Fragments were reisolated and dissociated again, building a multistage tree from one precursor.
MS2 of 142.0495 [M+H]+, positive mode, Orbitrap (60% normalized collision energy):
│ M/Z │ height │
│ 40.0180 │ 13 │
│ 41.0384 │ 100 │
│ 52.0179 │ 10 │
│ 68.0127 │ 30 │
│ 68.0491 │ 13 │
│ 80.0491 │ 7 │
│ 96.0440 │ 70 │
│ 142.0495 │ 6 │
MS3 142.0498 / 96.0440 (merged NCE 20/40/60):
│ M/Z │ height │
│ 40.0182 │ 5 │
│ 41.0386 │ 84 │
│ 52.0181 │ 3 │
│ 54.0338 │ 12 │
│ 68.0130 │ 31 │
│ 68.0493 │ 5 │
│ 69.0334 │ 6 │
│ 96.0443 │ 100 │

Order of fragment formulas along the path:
C6H8NO3+, minus CH2O2 gives C5H6NO+
{"formula": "C6H7NO3", "smiles": "C(=O)(O)c1coc(CC)n1"}
